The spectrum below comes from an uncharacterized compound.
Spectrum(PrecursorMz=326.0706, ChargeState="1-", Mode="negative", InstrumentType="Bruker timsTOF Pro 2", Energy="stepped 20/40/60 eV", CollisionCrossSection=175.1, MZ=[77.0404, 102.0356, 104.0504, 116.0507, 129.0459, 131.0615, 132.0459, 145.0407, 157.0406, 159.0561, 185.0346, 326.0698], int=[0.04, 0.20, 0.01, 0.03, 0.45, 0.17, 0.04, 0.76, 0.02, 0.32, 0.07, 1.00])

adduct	[M-H]-
formula	C17H14ClN3O2
smiles	Cc1c(Cl)cccc1NC(=O)Cn1ncc(=O)c2ccccc21
